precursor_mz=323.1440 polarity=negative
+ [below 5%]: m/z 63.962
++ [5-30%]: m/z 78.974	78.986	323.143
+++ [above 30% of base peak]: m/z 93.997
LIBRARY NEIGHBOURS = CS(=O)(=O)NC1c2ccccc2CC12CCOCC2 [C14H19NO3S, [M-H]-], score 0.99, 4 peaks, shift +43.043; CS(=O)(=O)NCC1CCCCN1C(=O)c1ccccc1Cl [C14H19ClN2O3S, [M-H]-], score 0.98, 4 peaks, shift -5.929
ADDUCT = [M-H]-
NEUTRAL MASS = 324.1508
FORMULA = C16H24N2O3S
PRECURSOR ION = C16H23N2O3S-
NAME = N-{[1-(2,4-dimethylbenzoyl)piperidin-2-yl]methyl}methanesulfonamide
SMILES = Cc1ccc(C(=O)N2CCCCC2CNS(C)(=O)=O)c(C)c1
INSTRUMENT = Bruker timsTOF Pro 2
COLLISION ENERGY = 40 eV
CCS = 181.6
